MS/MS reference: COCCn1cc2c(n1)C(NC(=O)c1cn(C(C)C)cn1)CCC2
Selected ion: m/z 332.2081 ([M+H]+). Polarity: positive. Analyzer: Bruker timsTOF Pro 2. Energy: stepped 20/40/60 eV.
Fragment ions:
94.0659 = 3
95.0249 = 2
121.0767 = 10
137.0717 = 5
147.0922 = 12
154.0980 = 4
179.1186 = 100
